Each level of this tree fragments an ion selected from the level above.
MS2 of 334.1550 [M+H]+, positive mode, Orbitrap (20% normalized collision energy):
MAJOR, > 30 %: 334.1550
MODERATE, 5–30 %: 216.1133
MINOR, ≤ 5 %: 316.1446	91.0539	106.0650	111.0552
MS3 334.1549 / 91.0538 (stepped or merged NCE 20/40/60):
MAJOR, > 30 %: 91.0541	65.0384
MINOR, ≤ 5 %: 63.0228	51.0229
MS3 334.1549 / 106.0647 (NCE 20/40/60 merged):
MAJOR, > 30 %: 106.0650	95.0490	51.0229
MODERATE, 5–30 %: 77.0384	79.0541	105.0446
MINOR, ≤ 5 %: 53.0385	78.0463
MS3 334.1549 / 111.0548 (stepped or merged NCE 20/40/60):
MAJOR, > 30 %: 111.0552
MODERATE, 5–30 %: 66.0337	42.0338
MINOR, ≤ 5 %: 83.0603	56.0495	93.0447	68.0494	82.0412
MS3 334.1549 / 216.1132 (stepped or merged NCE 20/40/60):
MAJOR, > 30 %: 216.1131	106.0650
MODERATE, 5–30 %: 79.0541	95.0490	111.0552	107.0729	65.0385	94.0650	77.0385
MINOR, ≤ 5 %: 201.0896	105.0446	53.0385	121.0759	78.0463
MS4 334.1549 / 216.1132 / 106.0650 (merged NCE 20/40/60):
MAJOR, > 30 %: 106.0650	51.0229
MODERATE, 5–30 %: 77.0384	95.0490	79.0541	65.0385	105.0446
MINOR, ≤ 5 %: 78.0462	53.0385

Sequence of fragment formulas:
C20H20N3O2+, minus C13H13N3O2 gives C7H7+
C20H20N3O2+, minus C13H12N2O2 gives C7H8N+
C20H20N3O2+, minus C15H13NO gives C5H7N2O+
C20H20N3O2+, minus C8H6O gives C12H14N3O+, minus C5H6N2O gives C7H8N+
Formula: C20H19N3O2
Smiles: Cc1ccc(Oc2ccc(N(C)C(=O)Cc3ccccc3)cc2)nn1
